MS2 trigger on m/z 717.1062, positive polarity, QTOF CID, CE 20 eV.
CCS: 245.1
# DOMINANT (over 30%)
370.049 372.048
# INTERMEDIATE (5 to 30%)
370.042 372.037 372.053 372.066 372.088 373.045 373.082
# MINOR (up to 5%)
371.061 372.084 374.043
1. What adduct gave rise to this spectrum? [2M+Na]+
2. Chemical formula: C14H18ClNO5S
3. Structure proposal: CC(c1ccc(Cl)cc1)N(C)C(=O)CS(=O)(=O)C(C)C(=O)O
